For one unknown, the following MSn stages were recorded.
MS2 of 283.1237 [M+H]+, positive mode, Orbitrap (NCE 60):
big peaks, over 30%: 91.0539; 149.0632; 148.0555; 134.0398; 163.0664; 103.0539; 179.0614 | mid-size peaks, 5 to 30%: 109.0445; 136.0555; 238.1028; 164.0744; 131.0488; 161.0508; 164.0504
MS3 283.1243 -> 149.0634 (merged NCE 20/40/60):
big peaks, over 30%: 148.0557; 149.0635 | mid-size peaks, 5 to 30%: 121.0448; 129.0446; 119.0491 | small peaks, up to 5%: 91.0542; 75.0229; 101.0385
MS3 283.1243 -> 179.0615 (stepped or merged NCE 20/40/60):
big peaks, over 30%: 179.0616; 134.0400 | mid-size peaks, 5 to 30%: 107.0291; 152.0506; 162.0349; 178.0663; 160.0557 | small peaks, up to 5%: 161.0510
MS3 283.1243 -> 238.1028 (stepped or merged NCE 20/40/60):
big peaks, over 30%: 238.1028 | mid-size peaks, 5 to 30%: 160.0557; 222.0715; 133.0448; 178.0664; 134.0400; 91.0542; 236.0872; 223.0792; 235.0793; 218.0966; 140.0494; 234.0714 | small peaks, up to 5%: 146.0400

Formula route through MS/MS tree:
C17H16FN2O+ -(C8H8NO)-> C9H8FN+
C17H16FN2O+ -(C8H8)-> C9H8FN2O+
C17H16FN2O+ -(CH3NO)-> C16H13FN+
FORMULA: C17H15FN2O
SMILES: CC1=NC(Cc2ccccc2)C(=O)Nc2ccc(F)cc21
